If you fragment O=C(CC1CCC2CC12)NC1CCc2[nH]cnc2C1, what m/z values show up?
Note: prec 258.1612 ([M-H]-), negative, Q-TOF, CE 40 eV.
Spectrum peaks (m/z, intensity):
strong (>30%): 138.0923 164.1080
medium (5-30%): 81.0464 93.0457 119.0610 258.1617
weak (<5%): 117.0444 136.0867 137.0954
Ion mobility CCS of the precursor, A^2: 166.2
